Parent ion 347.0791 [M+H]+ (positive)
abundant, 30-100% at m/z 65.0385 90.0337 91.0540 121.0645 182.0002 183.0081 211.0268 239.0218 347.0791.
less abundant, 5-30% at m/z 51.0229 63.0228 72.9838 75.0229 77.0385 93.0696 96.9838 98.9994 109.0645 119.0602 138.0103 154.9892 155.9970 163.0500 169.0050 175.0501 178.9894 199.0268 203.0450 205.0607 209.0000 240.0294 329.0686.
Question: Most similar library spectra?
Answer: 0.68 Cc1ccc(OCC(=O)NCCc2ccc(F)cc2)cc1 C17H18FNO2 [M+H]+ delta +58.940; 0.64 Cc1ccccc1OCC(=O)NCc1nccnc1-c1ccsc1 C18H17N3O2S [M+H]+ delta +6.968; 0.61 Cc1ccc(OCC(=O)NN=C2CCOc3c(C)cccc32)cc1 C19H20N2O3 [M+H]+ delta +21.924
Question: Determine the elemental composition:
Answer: C17H15ClN2O4
Question: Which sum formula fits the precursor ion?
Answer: C17H16ClN2O4+
Question: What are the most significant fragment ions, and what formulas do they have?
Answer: 239.0218 C10H8ClN2O3+, 211.0268 C9H8ClN2O2+, 182.0002 C8H5ClNO2+
Question: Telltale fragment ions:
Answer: 91.0540 = benzyl/tropylium
Question: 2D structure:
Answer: Cc1ccc(OCC(=O)NN=Cc2cc3c(cc2Cl)OCO3)cc1
Question: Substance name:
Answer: N'-[(6-chloro-1,3-benzodioxol-5-yl)methylene]-2-(4-methylphenoxy)acetohydrazide
Question: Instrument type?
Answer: Orbitrap ID-X, MSn scans merged into one pseudo-MS2
Question: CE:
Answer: merged NCE 20/30/40/60
